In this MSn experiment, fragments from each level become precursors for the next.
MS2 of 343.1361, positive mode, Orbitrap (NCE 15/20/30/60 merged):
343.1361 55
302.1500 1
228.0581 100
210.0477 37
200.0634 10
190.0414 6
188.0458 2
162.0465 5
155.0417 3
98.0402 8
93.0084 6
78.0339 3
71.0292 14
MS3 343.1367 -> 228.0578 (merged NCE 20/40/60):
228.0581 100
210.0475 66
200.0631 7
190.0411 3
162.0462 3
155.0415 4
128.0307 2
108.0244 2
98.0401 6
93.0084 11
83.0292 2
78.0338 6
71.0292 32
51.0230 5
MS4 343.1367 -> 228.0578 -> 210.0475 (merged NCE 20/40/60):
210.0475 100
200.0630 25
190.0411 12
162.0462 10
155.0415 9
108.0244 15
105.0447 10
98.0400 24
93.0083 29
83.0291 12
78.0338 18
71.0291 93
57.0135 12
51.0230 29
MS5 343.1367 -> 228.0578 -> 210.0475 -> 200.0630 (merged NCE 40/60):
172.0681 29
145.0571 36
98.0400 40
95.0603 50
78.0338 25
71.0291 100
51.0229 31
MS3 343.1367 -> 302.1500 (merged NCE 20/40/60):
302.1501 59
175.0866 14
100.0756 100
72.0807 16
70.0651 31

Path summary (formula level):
C18H17F2N4O+ -(C6H10FN)-> C12H7FN3O+ -(H2O)-> C12H5FN3+
How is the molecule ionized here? [M+H]+. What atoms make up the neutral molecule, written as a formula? C18H16F2N4O. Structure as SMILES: Cc1cc(C(F)F)n2ncc(C(=O)N3CCc4ccccc4C3)c2n1.
